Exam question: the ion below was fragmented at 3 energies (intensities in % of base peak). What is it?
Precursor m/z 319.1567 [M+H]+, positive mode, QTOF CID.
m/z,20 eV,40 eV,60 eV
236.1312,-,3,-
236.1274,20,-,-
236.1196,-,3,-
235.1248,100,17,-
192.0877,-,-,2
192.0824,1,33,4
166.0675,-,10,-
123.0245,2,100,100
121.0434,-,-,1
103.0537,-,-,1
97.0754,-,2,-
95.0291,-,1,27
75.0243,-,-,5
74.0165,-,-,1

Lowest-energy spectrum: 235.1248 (C13H16FN2O+) on top. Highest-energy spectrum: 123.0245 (C7H4FO+) on top.
{"fragments": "235.1248 C13H16FN2O+, 192.0824 C11H11FNO+, 166.0675 C9H9FNO+, 123.0245 C7H4FO+, 95.0291 C6H4F+", "formula": "C16H19FN4O2", "smiles": "n1oc(C(C)N2CCN(C(=O)c3ccccc3F)CC2)nc1C"}
